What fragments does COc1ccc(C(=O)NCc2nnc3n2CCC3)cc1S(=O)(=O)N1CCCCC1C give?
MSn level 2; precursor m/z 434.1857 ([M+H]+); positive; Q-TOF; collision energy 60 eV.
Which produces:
<pre>
- 77.039: 527
- 79.054: 75
- 92.026: 221
- 95.049: 302
- 105.034: 315
- 107.049: 309
- 120.021: 135
- 121.029: 83
- 122.037: 211
- 122.072: 217
- 123.044: 185
- 133.029: 93
- 135.044: 489
- 151.040: 1000
- 199.007: 577
- 271.120: 95
</pre>
